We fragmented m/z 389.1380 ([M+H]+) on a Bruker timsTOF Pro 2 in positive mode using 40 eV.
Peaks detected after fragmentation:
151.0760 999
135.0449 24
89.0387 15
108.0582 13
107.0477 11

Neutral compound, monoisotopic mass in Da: 388.1302
Which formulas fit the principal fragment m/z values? 151.0760 C9H11O2+
Chemical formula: C19H21ClN4O3
RDBE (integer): 11
Can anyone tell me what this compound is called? 4-chloro-N-{1-[(3,4-dimethoxyphenyl)methyl]-4-methyl-1H-pyrazol-5-yl}-1-methyl-1H-pyrrole-2-carboxamide
Q: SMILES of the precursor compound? COc1ccc(Cn2ncc(C)c2NC(=O)c2cc(Cl)cn2C)cc1OC
